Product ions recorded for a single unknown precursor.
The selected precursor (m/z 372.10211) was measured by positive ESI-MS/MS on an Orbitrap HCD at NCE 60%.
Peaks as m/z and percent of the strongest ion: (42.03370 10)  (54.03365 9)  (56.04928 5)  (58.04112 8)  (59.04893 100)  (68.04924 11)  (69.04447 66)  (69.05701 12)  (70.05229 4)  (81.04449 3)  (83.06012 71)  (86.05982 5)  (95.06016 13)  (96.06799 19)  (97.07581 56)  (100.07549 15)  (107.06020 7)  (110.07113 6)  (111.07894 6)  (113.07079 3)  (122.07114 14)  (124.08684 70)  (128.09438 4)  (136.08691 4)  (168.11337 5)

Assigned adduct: [M+H]+. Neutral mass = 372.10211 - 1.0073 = 371.0948 Da.
Of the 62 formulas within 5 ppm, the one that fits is C15H18FN3O5S (-0.8 ppm, RDBE 8).
MS2 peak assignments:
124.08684 C6H10N3+, loss of C9H9FO5S
122.07114 C6H8N3+, loss of C9H11FO5S
97.07581 C5H9N2+, loss of C10H10FNO5S
96.06799 C5H8N2+, loss of C10H11FNO5S
59.04893 C3H7O+, loss of C12H12FN3O4S
Fragment-to-structure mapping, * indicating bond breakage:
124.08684 *Cn1nc(C)c(N*)c1C
122.07114 *Cn1nc(C)c(N*)c1C
97.07581 *c1c(C)nn(*)c1C
96.06799 *c1c(C)nn(*)c1C
So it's COCCn1nc(C)c(NS(=O)(=O)c2ccc(C(=O)O)c(F)c2)c1C, which fits C15H18FN3O5S.
